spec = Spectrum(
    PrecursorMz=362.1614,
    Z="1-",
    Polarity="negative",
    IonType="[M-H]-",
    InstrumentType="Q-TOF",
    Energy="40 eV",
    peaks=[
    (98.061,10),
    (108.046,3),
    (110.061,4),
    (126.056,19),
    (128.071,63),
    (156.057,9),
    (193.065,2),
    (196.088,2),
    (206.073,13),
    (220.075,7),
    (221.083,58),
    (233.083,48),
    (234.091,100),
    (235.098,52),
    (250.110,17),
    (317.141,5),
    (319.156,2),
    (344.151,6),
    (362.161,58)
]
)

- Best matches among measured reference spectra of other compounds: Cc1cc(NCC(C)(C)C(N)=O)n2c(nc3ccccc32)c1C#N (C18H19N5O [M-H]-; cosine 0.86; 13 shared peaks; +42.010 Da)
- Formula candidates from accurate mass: C20H21N5O2 (-2.3 ppm), C12H28ClF2N5OS (+4.3 ppm), C15H24F3N5S (-4.9 ppm), C20H26FNO2S (+5.1 ppm), C15H26F5NOS (+8.7 ppm); 55 CHNOPSFCl formulas within 10 ppm
- Determine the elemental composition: C20H21N5O2
- What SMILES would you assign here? Cc1cc(NCC2(C(N)=O)CCOCC2)n2c(nc3ccccc32)c1C#N
